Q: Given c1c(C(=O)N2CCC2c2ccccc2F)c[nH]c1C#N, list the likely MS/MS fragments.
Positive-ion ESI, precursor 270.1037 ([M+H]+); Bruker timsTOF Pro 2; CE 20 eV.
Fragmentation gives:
+++ [over 30%]: 119.025 [C6H3N2O+]	148.051 [C7H6N3O+]
